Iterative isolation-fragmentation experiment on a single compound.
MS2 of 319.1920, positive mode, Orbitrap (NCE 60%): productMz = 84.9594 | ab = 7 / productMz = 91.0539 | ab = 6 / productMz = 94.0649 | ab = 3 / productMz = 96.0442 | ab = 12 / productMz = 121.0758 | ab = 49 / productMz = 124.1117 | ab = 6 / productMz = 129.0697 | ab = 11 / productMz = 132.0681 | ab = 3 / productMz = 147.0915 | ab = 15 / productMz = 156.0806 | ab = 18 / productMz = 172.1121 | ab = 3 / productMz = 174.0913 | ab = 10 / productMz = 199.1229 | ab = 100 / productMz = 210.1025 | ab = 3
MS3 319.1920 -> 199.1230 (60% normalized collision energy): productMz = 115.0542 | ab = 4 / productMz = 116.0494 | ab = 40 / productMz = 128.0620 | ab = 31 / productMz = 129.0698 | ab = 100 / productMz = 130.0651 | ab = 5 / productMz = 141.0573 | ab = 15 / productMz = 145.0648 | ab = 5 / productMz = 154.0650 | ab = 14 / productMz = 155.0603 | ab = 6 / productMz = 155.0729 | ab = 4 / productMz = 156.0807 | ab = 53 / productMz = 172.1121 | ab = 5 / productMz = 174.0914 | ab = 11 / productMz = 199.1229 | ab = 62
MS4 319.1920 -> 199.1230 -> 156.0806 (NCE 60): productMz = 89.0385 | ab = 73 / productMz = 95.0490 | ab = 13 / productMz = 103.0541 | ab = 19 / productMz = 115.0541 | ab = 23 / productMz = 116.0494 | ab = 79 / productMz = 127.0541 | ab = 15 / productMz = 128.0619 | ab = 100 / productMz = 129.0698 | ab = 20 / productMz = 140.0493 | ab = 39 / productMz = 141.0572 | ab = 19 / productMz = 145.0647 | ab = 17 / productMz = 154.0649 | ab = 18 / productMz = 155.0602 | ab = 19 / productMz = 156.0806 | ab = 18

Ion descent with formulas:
C20H23N4+ -(C7H8N2)-> C13H15N2+ -(C2H5N)-> C11H10N+
Adduct	[M+H]+
Formula	C20H22N4
Smiles	Cc1ccc2cc(C)c(N3CCN(c4ccccn4)CC3)nc2c1
Name	3,7-dimethyl-2-[4-(2-pyridinyl)-1-piperazinyl]quinoline
